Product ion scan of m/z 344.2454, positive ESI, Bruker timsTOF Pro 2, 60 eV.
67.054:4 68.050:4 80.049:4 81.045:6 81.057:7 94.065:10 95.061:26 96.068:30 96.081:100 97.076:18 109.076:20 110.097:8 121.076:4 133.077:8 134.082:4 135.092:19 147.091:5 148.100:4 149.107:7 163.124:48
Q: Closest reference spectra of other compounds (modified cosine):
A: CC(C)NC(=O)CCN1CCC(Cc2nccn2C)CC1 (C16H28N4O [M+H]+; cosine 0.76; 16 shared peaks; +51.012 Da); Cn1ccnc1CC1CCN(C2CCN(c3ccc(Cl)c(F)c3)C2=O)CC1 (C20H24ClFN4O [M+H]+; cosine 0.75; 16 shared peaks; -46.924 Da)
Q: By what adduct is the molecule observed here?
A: [M+H]+
Q: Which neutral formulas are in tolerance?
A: C19H29N5O (+2.7 ppm), C18H33NO5 (+6.6 ppm), C16H33N5OS (-7.2 ppm); 10 CHNOPSFCl formulas within 10 ppm
Q: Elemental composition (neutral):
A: C19H29N5O
Q: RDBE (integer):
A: 8
Q: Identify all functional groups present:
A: tertiary amine; piperidine; imidazole; pyrazole
Q: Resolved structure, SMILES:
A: C1CN(CC2CCOC2c2ccnn2C)CCC1Cc1nccn1C
